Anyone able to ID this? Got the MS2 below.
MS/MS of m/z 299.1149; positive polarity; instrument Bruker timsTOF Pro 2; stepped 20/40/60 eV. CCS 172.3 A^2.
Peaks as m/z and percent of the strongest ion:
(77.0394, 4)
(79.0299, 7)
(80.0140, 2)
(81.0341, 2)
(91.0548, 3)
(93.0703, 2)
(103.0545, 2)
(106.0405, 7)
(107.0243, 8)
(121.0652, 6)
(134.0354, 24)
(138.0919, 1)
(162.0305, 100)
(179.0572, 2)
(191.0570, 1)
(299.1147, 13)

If [M+H]+ is correct, the neutral compound is 299.1149 - 1.0073 = 298.1076 Da.
Candidate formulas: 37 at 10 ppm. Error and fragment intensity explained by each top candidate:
C12H15FN4O4 -0.4 ppm, 100%
C13H19N2O4P -2.1 ppm, 100%
C14H19ClN2O3 -2.7 ppm, 100%
C15H14N4O3 +3.5 ppm, 100%
Fragment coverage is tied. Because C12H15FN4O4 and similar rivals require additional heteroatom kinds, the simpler C15H14N4O3 is chosen (+3.5 ppm; RDBE 11).
Annotated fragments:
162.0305 C7H4N3O2+, loss of C8H11NO
134.0354 C6H4N3O+, loss of C9H11NO2
121.0652 C8H9O+, loss of C7H6N4O2
106.0405 C5H4N3+, loss of C10H11NO3
77.0394 C6H5+, loss of C9H10N4O3
Fragment-to-structure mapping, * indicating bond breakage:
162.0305 *C(=O)c1cnc2[nH]c(=O)[nH]c2c1
134.0354 *c1cnc2[nH]c(=O)[nH]c2c1
121.0652 *CC(C*)Cc1ccoc1
Note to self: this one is O=C(c1cnc2[nH]c(=O)[nH]c2c1)N1CC(Cc2ccoc2)C1, C15H14N4O3.
